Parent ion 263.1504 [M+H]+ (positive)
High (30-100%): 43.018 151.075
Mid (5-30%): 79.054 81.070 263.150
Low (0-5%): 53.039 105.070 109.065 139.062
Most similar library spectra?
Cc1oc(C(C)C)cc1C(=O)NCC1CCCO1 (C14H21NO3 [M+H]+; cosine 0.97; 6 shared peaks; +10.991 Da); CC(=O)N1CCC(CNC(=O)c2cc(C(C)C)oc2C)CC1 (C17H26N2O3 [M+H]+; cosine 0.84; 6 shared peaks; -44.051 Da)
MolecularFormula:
C13H18N4O2
Major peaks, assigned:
151.075 C9H11O2+; 139.062 C5H7N4O+; 81.070 C6H9+; 79.054 C6H7+; 43.018 C2H3O+
The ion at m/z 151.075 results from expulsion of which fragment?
C4H8N4
Best-matching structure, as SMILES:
c1(C(C)C)cc(C(=O)N(C)Cc2ncn[nH]2)c(C)o1
Instrument:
Orbitrap ID-X, MSn scans merged into one pseudo-MS2
Energy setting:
NCE 20/30/40/60 merged
